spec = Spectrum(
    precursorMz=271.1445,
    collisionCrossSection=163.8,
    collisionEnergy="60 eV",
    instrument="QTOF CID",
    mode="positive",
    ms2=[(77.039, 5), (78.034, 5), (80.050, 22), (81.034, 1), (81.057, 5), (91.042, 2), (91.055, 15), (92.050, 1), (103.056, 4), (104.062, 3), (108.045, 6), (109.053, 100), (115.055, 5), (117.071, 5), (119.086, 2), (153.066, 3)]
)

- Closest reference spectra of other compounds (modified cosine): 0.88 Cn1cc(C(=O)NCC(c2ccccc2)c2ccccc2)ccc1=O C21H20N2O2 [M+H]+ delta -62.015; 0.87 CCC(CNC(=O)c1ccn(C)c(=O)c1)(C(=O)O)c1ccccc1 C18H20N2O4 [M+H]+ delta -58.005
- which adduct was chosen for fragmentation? [M+H]+
- What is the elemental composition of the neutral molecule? C16H18N2O2
- For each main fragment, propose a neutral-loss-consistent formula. 109.053 C6H7NO+, 108.045 C6H6NO+, 91.055 C7H7+, 81.057 C5H7N+, 80.050 C5H6N+
- Assign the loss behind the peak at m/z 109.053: C10H12NO
- Canonical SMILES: c1ccc(CCNC(=O)c2ccn(C)c(=O)c2)c(C)c1
- Substance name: 1-methyl-N-[2-(2-methylphenyl)ethyl]-2-oxo-1,2-dihydropyridine-4-carboxamide
